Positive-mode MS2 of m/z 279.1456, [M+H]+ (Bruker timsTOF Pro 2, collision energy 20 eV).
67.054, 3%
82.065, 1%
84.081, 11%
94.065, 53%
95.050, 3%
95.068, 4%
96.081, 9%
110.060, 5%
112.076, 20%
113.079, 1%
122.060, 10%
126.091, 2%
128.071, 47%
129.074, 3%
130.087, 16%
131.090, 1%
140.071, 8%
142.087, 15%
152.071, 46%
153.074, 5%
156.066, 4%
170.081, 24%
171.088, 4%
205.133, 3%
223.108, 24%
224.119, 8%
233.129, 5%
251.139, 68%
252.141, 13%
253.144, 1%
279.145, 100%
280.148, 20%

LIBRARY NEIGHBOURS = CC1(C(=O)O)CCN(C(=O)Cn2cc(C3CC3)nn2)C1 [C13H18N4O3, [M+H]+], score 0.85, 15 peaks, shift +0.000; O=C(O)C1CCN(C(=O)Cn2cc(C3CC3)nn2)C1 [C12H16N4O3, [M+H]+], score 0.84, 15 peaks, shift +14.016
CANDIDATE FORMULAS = C13H18N4O3 (+1.6 ppm), C11H20F2N4S (+2.3 ppm), C13H26O2S2 (+3.2 ppm); 12 CHNOPSFCl formulas within 10 ppm
FORMULA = C13H18N4O3
FRAGMENTS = 170.081 C8H12NO3+; 152.071 C8H10NO2+; 128.071 C6H10NO2+; 112.076 C6H10NO+; 94.065 C6H8N+
SMILES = O=C(O)C1CCCN(C(=O)Cn2cc(C3CC3)nn2)C1
